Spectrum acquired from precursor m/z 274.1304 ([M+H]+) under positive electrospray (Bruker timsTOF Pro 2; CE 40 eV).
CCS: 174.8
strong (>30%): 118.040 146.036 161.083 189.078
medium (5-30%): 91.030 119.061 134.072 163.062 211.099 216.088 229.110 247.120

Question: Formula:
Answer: C13H15N5O2
Question: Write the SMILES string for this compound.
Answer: CC1(O)CC(NC(=O)c2ccnc(-n3cncn3)c2)C1
